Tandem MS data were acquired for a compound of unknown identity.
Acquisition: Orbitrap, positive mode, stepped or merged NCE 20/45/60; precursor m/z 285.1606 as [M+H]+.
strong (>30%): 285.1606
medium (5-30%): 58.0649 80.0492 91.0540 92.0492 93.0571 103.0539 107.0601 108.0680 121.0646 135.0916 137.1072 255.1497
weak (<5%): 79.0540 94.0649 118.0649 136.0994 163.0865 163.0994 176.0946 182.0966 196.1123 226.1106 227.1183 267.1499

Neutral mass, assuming [M+H]+: 285.1606 - 1.0073 = 284.1533 Da.
Mass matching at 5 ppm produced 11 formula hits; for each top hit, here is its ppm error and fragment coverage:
C10H20N8S +0.6 ppm, 80%
C14H21FN2O3 -1.0 ppm, 98%
C17H20N2O2 +3.0 ppm, 100%
C7H18F2N8O2 +4.4 ppm, 68%
Looks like C17H20N2O2 is the answer: fragments fit, +3.0 ppm, RDBE 9.
Working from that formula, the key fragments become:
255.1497 C16H19N2O+, loss of formaldehyde (CH2O)
135.0916 C8H11N2+, loss of C9H10O2
107.0601 C6H7N2+, loss of C11H14O2
93.0571 C6H7N+, loss of C11H14NO2
80.0492 C5H6N+, loss of C12H15NO2
Class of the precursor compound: Benzenoids > Benzene and substituted derivatives > Phenylacetamides
Name: tropicamide; Formula: C17H20N2O2; SMILES: CCN(Cc1ccncc1)C(=O)C(CO)c1ccccc1
Note: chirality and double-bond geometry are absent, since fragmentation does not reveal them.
